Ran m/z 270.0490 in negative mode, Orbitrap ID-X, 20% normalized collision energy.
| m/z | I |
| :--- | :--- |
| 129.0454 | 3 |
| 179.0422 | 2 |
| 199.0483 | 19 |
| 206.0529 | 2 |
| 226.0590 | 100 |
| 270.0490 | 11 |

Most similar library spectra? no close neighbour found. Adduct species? [M-H]-. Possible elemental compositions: C9H19ClNO2PS (0.0 ppm), C14H7F2N3O (+2.1 ppm), C11H8F3N3O2 (-2.2 ppm); 16 CHNOPSFCl formulas within 5 ppm. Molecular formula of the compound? C11H8F3N3O2. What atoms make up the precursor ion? C11H7F3N3O2-. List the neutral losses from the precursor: CO2 (carbon dioxide) to 226.0590. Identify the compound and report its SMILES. O=C(O)CNc1nc(C(F)(F)F)nc2ccccc12.
